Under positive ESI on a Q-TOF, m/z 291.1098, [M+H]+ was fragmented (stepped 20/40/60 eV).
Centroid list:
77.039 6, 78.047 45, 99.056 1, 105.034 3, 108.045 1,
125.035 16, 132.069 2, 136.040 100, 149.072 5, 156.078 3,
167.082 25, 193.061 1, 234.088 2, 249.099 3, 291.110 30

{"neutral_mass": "290.1015", "precursor_ion": "C13H15N4O4+", "fragments": "249.099 C11H13N4O3+, 167.082 C8H11N2O2+, 149.072 C8H9N2O+, 136.040 C7H6NO2+, 125.035 C5H5N2O2+, 78.047 C6H6+, 77.039 C6H5+", "diagnostic_ions": "77.039 = phenyl", "formula": "C13H14N4O4", "rdbe": "9", "groups": "nitro; urea; benzene ring", "smiles": "Cc1cc(NC(=O)N(C)Cc2ccccc2[N+](=O)[O-])no1"}
